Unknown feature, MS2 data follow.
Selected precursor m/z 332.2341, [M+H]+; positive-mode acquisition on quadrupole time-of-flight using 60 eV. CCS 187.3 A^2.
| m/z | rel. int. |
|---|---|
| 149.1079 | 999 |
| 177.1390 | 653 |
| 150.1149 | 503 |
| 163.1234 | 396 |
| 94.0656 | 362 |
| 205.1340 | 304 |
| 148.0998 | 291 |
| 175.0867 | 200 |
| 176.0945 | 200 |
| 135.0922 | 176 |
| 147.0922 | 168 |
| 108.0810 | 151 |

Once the [M+H]+ adduct is accounted for, M = 332.2341 - 1.0073 = 331.2268 Da.
Formula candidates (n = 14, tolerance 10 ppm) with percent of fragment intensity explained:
C12H29N9S +0.5 ppm, 80%
C19H29N3O2 +2.6 ppm, 100%
C12H26FN9O +7.2 ppm, 85%
C14H27F2N7 -8.4 ppm, 80%
C17H28F3N3 +9.9 ppm, 80%
Fragment-based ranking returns C19H29N3O2; error = +2.6 ppm, RDBE = 7.
Explained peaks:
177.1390 C11H17N2+, loss of C8H13NO2
163.1234 C10H15N2+, loss of C9H15NO2
150.1149 C9H14N2+, loss of C10H16NO2
149.1079 C9H13N2+, loss of C10H17NO2
94.0656 C6H8N+, loss of C13H22N2O2
For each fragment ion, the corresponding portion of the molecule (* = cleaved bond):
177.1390 *Cc1c(C)nc(C(C)CC)nc1C
163.1234 *c1c(C)nc(C(C)CC)nc1C
Annotation: CCC(C)c1nc(C)c(CC(=O)N2CCC3CCC(O)C32)c(C)n1, C19H29N3O2
